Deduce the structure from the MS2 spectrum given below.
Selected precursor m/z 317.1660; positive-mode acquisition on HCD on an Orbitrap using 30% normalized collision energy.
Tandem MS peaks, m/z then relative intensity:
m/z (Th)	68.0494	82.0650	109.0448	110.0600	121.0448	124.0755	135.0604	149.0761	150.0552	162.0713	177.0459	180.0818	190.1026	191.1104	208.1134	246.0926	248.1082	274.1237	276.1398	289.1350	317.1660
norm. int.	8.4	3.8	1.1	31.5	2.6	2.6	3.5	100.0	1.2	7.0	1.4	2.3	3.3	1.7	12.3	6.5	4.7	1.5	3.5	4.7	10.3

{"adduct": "[M+H]+", "formula": "C18H21FN2O2", "smiles": "Cc1noc(C)c1CN(C)C(=O)C1(c2cccc(F)c2)CCC1"}
